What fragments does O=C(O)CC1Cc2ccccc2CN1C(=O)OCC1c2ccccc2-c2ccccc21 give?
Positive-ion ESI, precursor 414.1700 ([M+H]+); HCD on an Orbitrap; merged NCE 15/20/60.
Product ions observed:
peak_mz: 179.086,192.102,132.081,178.078,176.071,130.065,218.081,236.092,370.180
Rel. Int.: 100,77,64,37,19,10,10,4,3
assignment: C14H11+,C11H14NO2+,C9H10N+,C14H10+,C10H10NO2+,C9H8N+,C12H12NO3+,C12H14NO4+,C25H24NO2+
